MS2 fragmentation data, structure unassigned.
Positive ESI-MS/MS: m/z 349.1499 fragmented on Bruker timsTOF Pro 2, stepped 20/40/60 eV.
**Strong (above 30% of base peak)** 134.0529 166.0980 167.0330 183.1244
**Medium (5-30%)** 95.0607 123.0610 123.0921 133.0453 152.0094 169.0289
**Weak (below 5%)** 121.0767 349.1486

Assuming [M+H]+, subtracting the adduct gives 349.1499 - 1.0073 = 348.1426 Da for the neutral.
Mass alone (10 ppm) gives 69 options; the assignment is C17H21FN4OS, error +1.8 ppm, RDBE 9.
Fragment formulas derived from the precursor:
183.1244 C8H15N4O+, loss of C9H7FS
167.0330 C9H8FS+, loss of C8H14N4O
166.0980 C8H12N3O+, loss of C9H10FNS
134.0529 C9H7F+, loss of C8H15N4OS
95.0607 C5H7N2+, loss of C12H15FN2OS
Substructures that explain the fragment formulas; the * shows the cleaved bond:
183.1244 *NC(=O)NCCCc1cn[nH]c1C
167.0330 *C1CCSc2c(F)cccc21
166.0980 *C(=O)NCCCc1cn[nH]c1C
95.0607 *Cc1cn[nH]c1C
These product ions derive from Cc1[nH]ncc1CCCNC(=O)NC1CCSc2c(F)cccc21, molecular formula C17H21FN4OS.
